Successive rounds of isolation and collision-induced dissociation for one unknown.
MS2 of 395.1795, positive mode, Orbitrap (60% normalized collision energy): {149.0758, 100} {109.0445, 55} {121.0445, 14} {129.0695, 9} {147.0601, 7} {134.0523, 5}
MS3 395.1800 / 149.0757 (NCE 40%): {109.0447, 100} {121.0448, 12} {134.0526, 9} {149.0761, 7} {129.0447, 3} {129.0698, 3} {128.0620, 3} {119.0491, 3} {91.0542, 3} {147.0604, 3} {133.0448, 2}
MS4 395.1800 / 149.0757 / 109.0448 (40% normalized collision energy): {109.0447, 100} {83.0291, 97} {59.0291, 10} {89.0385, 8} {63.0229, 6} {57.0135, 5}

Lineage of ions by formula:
C20H28FN2O3S+, minus C10H18N2O3S gives C10H10F+, minus C3H4 gives C7H6F+
1. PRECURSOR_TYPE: [M+H]+
2. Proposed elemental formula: C20H27FN2O3S
3. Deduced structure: O=C(N1CCC(N2CCS(=O)(=O)CC2)CC1)C1(c2cccc(F)c2)CCC1
